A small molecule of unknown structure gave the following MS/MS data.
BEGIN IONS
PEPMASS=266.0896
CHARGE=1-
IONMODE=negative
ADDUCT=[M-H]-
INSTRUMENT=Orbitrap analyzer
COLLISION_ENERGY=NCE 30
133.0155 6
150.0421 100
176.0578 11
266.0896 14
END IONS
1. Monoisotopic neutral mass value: 267.0968
2. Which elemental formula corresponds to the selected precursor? C10H12N5O4-
3. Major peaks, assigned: 176.0578 C7H6N5O-, 150.0421 C5H4N5O-, 133.0155 C5HN4O-
4. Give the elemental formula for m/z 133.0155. C5HN4O-
5. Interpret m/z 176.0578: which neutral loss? C3H6O3
6. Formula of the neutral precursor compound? C10H13N5O4
7. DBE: 7
8. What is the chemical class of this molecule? Purine 2-deoxyribonucleosides
9. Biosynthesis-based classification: Carbohydrates > Nucleosides
10. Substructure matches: alcohol; imidazole; pyrimidine
11. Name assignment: Deoxyguanosine
12. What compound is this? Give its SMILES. Nc1nc(=O)c2ncn(C3CC(O)C(CO)O3)c2[nH]1
13. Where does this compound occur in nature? Homo sapiens, Ctenodiscus crispatus
